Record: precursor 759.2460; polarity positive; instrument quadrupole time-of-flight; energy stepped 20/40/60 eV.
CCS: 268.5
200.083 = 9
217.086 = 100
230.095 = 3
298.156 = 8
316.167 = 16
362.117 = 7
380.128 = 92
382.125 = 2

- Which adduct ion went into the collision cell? [2M+H]+
- Molecular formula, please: C17H21N3O5S
- Annotated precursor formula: C34H43N6O10S2+
- Assign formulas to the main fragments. 200.083 C11H10N3O+
- Structure, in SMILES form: Cn1cc(C(=O)O)c(-c2ccc(NS(=O)(=O)CC3CCCCO3)cc2)n1
